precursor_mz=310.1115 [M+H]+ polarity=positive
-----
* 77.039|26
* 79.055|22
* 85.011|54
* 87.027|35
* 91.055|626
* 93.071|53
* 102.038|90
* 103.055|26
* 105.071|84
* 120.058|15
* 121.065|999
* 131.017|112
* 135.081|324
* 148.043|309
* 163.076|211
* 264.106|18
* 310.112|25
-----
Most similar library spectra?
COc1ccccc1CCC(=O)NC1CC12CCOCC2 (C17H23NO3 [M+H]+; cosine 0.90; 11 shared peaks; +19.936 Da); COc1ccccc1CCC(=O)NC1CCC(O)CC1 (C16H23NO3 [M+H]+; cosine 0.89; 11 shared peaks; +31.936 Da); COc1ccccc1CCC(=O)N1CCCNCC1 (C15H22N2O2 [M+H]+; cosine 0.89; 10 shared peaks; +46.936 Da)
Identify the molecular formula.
C15H19NO4S
Formula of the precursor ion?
C15H20NO4S+
MS2 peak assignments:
163.076 C10H11O2+; 148.043 C5H10NO2S+; 135.081 C9H11O+; 131.017 C5H7O2S+; 121.065 C8H9O+; 105.071 C8H9+; 102.038 C4H8NS+; 91.055 C7H7+
Connectivity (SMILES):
COc1ccccc1CCC(=O)NC1(C(=O)O)CCSC1
Instrument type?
Bruker timsTOF Pro 2
Which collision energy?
20/40/60 eV combined
Collision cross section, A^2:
163.5
